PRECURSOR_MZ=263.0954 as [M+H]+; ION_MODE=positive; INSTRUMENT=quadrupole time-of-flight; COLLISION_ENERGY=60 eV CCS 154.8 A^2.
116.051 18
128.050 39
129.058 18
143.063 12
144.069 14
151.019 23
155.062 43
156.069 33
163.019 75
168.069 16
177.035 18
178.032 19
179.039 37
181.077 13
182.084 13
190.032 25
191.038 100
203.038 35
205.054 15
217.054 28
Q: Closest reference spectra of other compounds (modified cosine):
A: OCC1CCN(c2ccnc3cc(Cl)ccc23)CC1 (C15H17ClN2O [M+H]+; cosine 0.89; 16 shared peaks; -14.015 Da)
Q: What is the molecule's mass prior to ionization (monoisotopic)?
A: 262.0873
Q: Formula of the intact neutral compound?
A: C14H15ClN2O
Q: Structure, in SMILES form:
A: OC1CCCN(c2ccnc3c(Cl)cccc23)C1
Q: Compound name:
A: (3S)-1-(8-chloroquinolin-4-yl)piperidin-3-ol
